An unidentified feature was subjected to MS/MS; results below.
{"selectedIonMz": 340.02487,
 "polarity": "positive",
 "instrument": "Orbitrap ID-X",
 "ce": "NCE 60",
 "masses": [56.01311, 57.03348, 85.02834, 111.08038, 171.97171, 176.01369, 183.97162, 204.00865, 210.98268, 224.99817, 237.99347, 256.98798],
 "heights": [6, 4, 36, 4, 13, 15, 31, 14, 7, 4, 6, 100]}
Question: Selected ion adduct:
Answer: [M+H]+
Question: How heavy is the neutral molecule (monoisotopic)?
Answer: 339.0177
Question: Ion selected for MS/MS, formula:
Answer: C14H12Cl2N3O3+
Question: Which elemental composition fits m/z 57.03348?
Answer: C3H5O+
Question: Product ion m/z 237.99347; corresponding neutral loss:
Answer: C4H6O3
Question: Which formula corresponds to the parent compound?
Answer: C14H11Cl2N3O3
Question: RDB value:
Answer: 10
Question: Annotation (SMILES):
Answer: O=C1CC(NC(=O)c2cn(-c3ccc(Cl)c(Cl)c3)cn2)CO1
